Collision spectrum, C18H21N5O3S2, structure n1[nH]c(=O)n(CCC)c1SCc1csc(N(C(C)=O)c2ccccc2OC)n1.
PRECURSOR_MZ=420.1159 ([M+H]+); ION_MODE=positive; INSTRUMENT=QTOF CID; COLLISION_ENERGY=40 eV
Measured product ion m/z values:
m/z, интенсивность, отнесение
100.022, 29, C4H6NS+
107.050, 41, C7H7O+
128.017, 74, 
134.060, 21, C8H8NO+
186.079, 30, 
188.040, 25, 
204.036, 128, 
219.059, 999, C11H11N2OS+
221.058, 67, 
261.070, 56, C13H13N2O2S+
Ion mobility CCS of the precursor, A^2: 190.6
